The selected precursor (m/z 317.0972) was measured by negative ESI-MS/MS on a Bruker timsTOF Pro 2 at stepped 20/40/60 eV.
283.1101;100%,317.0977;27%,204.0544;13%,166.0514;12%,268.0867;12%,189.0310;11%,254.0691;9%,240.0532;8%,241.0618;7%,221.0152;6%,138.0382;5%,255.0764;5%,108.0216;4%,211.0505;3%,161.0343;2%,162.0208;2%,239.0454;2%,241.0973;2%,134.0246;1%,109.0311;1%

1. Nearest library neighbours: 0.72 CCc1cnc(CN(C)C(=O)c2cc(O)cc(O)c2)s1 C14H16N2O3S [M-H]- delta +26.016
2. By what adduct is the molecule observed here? [M-H]-
3. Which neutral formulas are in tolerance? C10H24Cl2N4OS (-1.0 ppm), C16H18N2O3S (+2.1 ppm), C13H17ClF2N4O (-4.5 ppm), C9H12F6N6 (+5.4 ppm), C16H15FN2O4 (+9.1 ppm); 65 CHNOPSFCl formulas within 10 ppm
4. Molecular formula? C16H18N2O3S
5. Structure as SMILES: CN(Cc1nc2c(s1)CCCC2)C(=O)c1cc(O)cc(O)c1
6. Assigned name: 3,5-dihydroxy-N-methyl-N-[(4,5,6,7-tetrahydro-1,3-benzothiazol-2-yl)methyl]benzamide
